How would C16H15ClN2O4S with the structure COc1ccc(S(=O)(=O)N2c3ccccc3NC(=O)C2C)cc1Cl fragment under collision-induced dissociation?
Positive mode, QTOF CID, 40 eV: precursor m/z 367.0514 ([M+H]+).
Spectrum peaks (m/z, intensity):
161.0715 [168]
147.0557 [32]
143.0608 [44]
133.0766 [105]
119.0611 [1000]
